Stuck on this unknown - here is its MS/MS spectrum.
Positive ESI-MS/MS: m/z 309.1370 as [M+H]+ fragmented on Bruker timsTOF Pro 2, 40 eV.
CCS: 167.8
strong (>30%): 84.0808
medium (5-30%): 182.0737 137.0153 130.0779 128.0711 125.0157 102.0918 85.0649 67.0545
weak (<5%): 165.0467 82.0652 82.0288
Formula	C16H21ClN2O2
Groups	alcohol; urea; benzene ring; piperidine; aryl chloride
Smiles	O=C(NCC1(c2ccc(Cl)cc2)CC1)N1CCCC(O)C1
